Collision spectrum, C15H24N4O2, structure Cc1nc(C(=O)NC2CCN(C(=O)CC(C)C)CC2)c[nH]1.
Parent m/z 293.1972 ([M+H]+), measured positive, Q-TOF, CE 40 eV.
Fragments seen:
above 30% of base peak | 84.081 [C5H10N+],109.040 [C5H5N2O+]
5-30% | 126.067 [C5H8N3O+],192.114 [C10H14N3O+],209.141 [C10H17N4O+]
below 5% | 81.045 [C4H5N2+],101.108 [C5H13N2+],127.051
CCS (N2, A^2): 170.0
